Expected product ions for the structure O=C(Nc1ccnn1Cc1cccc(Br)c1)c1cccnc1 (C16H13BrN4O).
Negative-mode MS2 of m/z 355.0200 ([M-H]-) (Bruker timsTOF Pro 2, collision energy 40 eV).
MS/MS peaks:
78.0356:9[C5H4N-] 78.9190:33[Br-] 108.0203:30[C4H2N3O-] 146.0363:17 185.0469:100[C9H5N4O-] 199.0615:2[C10H7N4O-] 247.0974:3[C15H11N4-] 275.9783:13[C11H7BrN3O-] 355.0213:24[C16H12BrN4O-]
CCS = 175.7
